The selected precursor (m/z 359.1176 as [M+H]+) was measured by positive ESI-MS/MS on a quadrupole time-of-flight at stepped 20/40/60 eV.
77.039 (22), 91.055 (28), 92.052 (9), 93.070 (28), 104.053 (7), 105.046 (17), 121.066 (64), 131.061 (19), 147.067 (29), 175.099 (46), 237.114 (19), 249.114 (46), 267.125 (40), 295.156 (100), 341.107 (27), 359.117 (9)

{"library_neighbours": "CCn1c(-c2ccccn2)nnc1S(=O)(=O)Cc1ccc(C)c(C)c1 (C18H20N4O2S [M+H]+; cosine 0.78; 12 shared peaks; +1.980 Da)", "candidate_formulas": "C17H18N4O3S (+1.0 ppm), C11H21Cl2FN6O2 (+4.5 ppm), C11H20F2N4O5S (-5.4 ppm), C15H15FN8S (-5.9 ppm); 103 CHNOPSFCl formulas within 10 ppm", "formula": "C17H18N4O3S", "groups": "sulfone, alcohol, benzene ring, pyridine", "smiles": "CCn1c(-c2ccccn2)nnc1S(=O)(=O)Cc1ccc(CO)cc1"}
